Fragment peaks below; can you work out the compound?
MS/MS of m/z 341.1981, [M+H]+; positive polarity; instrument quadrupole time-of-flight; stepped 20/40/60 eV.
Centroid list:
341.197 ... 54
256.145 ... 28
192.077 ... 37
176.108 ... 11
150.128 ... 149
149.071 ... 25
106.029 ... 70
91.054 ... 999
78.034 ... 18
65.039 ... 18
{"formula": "C19H24N4O2", "smiles": "CC(C)N(Cc1ccccc1)C(=O)NCCNC(=O)c1cccnc1"}
